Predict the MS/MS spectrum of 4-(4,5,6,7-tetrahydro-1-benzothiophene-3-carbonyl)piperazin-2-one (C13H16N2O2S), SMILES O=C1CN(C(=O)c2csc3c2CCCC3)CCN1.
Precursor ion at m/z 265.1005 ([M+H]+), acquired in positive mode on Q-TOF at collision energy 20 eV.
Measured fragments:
{"ms2": [[99.055, 20], [127.050, 9], [153.018, 4], [165.037, 100], [167.035, 7], [208.080, 38], [210.077, 4], [219.095, 4], [220.081, 2], [237.106, 25], [265.101, 53]]}
CCS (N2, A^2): 161.2
